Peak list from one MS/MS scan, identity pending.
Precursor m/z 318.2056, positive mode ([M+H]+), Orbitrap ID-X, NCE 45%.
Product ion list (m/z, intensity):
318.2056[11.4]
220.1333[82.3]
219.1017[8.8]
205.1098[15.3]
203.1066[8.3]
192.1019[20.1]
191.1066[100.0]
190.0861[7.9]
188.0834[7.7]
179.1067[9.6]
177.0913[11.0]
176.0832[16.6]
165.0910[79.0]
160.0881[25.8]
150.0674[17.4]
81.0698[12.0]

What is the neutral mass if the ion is [M+H]+? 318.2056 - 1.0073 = 317.1983 Da.
8 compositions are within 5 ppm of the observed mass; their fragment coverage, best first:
C19H27NO3 -2.4 ppm, 100%
C14H28ClN5O +0.3 ppm, 88%
C12H24FN7O2 +2.4 ppm, 65%
In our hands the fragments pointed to C19H27NO3: -2.4 ppm, RDBE 7.
Working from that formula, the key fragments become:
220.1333 C13H18NO2+, loss of C6H10O
192.1019 C11H14NO2+, loss of C8H14O
191.1066 C12H15O2+, loss of C7H13NO
165.0910 C10H13O2+, loss of C9H15NO
160.0881 C11H12O+, loss of C8H16NO2
Explained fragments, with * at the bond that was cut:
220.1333 *CC1c2cc(OC)c(OC)cc2CCN1C*
192.1019 *C1c2cc(OC)c(OC)cc2CCN1*
165.0910 *CCc1cc(OC)c(OC)cc1*
The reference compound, COc1cc2c(cc1OC)C1CC(=O)C(CC(C)C)CN1CC2, has the formula C19H27NO3.
Compound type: Tetrahydroisoquinolines
